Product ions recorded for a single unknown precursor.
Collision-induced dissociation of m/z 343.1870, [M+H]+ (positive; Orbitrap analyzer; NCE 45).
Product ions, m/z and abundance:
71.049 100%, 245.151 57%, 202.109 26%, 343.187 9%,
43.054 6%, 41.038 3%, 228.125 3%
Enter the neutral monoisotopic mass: 342.1804. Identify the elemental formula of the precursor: C17H23N6O2+. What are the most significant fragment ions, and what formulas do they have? 245.151 C12H17N6+, 202.109 C10H12N5+, 71.049 C4H7O+, 43.054 C3H7+. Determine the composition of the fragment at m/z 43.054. C3H7+. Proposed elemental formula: C17H22N6O2. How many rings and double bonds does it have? 10. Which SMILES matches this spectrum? Cc1cnn(-c2cc(N3CCN(C(=O)C4CCCO4)CC3)ncn2)c1. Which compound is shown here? 4-(4-methyl-1H-pyrazol-1-yl)-6-[4-(oxolane-2-carbonyl)piperazin-1-yl]pyrimidine.
